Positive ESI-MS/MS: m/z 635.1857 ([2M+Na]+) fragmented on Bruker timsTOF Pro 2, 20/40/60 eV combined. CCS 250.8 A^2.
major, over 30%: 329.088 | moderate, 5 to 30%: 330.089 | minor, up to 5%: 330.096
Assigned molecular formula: C16H13F3N2O. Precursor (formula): C32H26F6N4NaO2+.
